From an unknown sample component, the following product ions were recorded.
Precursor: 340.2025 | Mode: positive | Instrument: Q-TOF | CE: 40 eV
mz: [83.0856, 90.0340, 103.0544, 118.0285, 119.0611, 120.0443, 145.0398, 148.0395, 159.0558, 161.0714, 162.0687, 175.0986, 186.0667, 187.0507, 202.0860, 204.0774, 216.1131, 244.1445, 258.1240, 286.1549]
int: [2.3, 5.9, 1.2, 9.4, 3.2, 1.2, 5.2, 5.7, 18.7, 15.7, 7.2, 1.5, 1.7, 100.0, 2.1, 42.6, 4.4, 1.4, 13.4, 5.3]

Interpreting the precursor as [M+H]+ gives M = 340.2025 - 1.0073, i.e. 339.1952 Da.
Elemental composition C20H25N3O2 (+1.6 ppm, RDBE 10), picked from 29 formulas within 10 ppm.
Going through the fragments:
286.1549 C16H20N3O2+, loss of C4H6
258.1240 C14H16N3O2+, loss of C6H10
216.1131 C12H14N3O+, loss of C8H12O
204.0774 C10H10N3O2+, loss of C10H16
187.0507 C10H7N2O2+, loss of C10H19N
161.0714 C9H9N2O+, loss of C11H17NO
159.0558 C9H7N2O+, loss of C11H19NO
145.0398 C8H5N2O+, loss of C12H21NO
90.0340 C6H4N+, loss of C14H22N2O2
In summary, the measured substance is Cc1nnc(-c2cccc(C(=O)N(CC3CC3)C3CCCCC3)c2)o1, of composition C20H25N3O2.
